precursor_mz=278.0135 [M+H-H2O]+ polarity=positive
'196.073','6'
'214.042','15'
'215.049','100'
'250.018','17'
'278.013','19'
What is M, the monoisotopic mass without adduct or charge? 295.0167. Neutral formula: C14H11Cl2NO2. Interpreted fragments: 250.018 C13H10Cl2N+, 215.049 C13H10ClN+, 214.042 C13H9ClN+. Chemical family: Halobenzenes. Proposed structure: O=C(O)Cc1ccccc1Nc1c(Cl)cccc1Cl. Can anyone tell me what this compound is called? diclofenac. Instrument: Orbitrap ID-X. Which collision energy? NCE 20%.
